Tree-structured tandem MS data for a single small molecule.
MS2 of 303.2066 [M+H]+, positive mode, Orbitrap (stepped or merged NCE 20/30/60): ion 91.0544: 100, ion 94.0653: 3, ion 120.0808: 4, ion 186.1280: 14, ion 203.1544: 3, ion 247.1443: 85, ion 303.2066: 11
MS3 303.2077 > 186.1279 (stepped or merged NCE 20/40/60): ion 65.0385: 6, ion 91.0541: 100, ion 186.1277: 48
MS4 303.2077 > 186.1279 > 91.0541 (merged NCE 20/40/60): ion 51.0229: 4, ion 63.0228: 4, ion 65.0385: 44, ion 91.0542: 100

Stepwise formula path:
C18H27N2O2+ -(C5H11NO2)-> C13H16N+ -(C6H9N)-> C7H7+
Formula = C18H26N2O2
Smiles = CC(C)(C)OC(=O)NC1CN(Cc2ccccc2)CC12CC2
